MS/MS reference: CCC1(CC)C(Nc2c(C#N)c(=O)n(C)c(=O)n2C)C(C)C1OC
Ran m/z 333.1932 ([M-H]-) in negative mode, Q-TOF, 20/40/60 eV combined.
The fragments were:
(79.0309,7%), (105.0464,15%), (164.0472,9%), (189.0419,5%), (219.0891,53%)
(261.1366,4%), (301.1678,8%), (333.1939,100%)
